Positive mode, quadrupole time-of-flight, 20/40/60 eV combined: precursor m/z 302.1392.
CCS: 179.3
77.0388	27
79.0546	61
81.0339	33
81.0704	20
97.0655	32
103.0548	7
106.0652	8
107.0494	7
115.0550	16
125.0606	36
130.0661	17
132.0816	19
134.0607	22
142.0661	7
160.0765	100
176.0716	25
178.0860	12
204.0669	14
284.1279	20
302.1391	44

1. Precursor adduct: [M+H]+
2. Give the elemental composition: C17H19NO4
3. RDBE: 9
4. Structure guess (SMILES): O=C(Nc1ccc(C2CC2C(=O)O)cc1)C1CC2CCC1O2
